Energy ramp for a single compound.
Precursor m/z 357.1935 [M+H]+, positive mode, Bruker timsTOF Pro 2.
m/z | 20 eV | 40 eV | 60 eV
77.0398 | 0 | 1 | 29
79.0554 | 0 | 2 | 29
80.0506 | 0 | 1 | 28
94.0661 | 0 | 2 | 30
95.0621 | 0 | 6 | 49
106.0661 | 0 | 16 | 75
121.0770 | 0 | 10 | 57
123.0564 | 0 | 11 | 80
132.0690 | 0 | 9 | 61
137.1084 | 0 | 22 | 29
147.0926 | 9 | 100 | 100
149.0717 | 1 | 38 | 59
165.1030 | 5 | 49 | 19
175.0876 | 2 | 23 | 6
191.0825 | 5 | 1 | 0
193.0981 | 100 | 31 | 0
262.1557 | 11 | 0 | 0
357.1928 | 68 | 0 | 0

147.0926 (C9H11N2+) becomes the base peak at high energy, while 193.0981 (C10H13N2O2+) holds that role at low energy.
FRAGMENTS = 262.1557 C14H20N3O2+, 193.0981 C10H13N2O2+, 175.0876 C10H11N2O+, 165.1030 C9H13N2O+, 149.0717 C8H9N2O+, 147.0926 C9H11N2+, 137.1084 C8H13N2+, 132.0690 C8H8N2+
FORMULA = C19H24N4O3
SMILES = Cn1cc(C(=O)N2CCC(Oc3ccccn3)C2)c(C2CCOCC2)n1
